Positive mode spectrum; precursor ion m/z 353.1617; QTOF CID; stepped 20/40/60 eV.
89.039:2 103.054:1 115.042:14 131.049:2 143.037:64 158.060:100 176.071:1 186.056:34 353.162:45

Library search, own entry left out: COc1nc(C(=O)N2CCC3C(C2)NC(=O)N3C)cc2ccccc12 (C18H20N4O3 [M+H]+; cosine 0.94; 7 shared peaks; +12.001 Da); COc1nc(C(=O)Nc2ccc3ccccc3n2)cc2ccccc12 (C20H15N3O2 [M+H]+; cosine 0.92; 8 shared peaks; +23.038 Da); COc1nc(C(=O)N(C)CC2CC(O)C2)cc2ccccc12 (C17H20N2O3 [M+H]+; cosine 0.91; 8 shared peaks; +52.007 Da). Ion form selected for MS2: [M+H]+. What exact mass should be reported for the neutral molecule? 352.1535. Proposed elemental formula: C19H20N4O3. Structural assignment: COc1nc(C(=O)N2CCC(c3nc(C)no3)CC2)cc2ccccc12.
